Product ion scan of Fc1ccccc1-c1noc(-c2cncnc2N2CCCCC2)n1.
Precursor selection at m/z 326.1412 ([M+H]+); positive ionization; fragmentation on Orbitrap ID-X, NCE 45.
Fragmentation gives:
80.0368 20 C4H4N2+
84.0806 22 C5H10N+
109.0633 13 C5H7N3+
121.0633 10 C6H7N3+
122.0711 26 C6H8N3+
134.0712 15 C7H8N3+
135.0789 24 C7H9N3+
146.0599 13
162.1025 87 C9H12N3+
163.1103 59 C9H13N3+
190.0975 53
326.1410 100 C17H17FN5O+
